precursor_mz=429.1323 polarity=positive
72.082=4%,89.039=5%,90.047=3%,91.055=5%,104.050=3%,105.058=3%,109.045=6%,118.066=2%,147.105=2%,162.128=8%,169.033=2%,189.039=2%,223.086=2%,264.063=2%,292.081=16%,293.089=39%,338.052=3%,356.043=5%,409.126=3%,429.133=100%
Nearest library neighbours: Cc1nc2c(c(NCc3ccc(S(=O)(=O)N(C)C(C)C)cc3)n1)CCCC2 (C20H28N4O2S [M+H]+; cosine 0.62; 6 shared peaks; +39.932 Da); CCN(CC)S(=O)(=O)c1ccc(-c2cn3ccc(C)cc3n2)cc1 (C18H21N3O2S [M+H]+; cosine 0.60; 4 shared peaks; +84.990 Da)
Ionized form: [M+H]+
Formulas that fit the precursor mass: C13H23Cl2FN8O3 (-0.9 ppm), C17H19F3N6O2S (+1.9 ppm), C21H19F2N4O2P (+8.5 ppm); 254 CHNOPSFCl formulas within 10 ppm
Write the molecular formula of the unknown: C17H19F3N6O2S
Assign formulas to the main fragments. 356.043 C13H9F3N5O2S+, 338.052 C13H10F2N5O2S+, 292.081 C13H9F3N5+, 72.082 C4H10N+
Structural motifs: sulfonamide; benzene ring; trifluoromethyl
Structural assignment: CCN(CC)S(=O)(=O)c1ccc(CNc2ccc3nnc(C(F)(F)F)n3n2)cc1
Instrument: Bruker timsTOF Pro 2
Energy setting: 20/40/60 eV combined
CCS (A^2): 205.8
